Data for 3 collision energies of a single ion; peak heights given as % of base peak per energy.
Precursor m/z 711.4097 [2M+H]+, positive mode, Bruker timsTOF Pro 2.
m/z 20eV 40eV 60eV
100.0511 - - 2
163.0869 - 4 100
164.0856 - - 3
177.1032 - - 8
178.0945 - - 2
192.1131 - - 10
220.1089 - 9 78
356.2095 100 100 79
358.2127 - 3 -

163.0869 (C9H11N2O+) becomes the base peak at high energy, while 356.2095 (C19H26N5O2+) holds that role at low energy.
Q: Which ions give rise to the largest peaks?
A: 356.2095 C19H26N5O2+; 220.1089 C11H14N3O2+; 192.1131 C10H14N3O+; 163.0869 C9H11N2O+
Q: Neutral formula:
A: C19H25N5O2
Q: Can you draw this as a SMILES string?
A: Cc1nnc(C23CCCC2CN(C(=O)c2c4c(nn2C)CCCC4)C3)o1
